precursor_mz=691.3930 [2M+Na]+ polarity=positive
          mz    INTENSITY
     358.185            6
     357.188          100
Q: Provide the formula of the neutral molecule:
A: C17H26N4O3
Q: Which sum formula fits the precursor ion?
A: C34H52N8NaO6+
Q: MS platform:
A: Bruker timsTOF Pro 2
Q: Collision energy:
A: 60 eV
Q: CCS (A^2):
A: 268.1
